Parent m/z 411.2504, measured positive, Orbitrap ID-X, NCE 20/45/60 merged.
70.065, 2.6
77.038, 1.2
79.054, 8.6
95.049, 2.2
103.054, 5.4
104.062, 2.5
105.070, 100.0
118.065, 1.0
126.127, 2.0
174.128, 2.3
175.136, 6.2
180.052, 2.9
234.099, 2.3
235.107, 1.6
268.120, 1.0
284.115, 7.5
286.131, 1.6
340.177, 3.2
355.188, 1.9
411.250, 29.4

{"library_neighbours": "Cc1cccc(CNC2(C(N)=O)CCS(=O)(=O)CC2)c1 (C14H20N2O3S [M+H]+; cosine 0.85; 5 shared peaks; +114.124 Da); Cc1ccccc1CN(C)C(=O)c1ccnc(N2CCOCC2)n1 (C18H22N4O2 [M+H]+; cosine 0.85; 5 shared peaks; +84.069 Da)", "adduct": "[M+H]+", "neutral_mass": "410.2430", "candidate_formulas": "C22H30N6O2 (+0.2 ppm), C17H30F4N6O (+3.4 ppm), C19H36F2N2O3S (+4.0 ppm); 29 CHNOPSFCl formulas within 5 ppm", "formula": "C22H30N6O2", "class": "Organoheterocyclic compounds / Pteridines and derivatives", "name": "Vesatolimod", "smiles": "Nc1nc(OCCCC)nc2c1NC(=O)CN2Cc1cccc(CN2CCCC2)c1"}
